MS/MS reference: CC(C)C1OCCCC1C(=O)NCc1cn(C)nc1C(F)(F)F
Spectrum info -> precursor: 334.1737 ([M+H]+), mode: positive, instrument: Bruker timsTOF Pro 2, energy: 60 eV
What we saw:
68.9951  2, 110.0215  5, 113.0516  3, 116.0309  2, 134.0216  5, 163.0481  100
